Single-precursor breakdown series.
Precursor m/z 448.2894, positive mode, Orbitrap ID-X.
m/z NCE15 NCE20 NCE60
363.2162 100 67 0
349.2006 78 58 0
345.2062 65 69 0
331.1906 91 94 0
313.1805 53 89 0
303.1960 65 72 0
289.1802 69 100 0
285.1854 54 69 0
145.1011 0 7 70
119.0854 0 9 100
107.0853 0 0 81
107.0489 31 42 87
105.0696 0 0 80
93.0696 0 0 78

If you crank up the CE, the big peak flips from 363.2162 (C21H31O5+) to 119.0854 (C9H11+).
Ionization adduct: [M+NH4]+. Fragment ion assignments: 363.2162 C21H31O5+; 349.2006 C20H29O5+; 345.2062 C21H29O4+; 331.1906 C20H27O4+; 303.1960 C19H27O3+; 289.1802 C18H25O3+; 285.1854 C19H25O2+; 145.1011 C11H13+. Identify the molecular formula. C22H38O8. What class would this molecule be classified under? Organooxygen compounds / Carbohydrates and carbohydrate conjugates. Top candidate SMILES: COC1OC(OC)C(O)(CCC2(C)C(C)CCC3(C)C2CC(O)C(O)C32CO2)C1O.
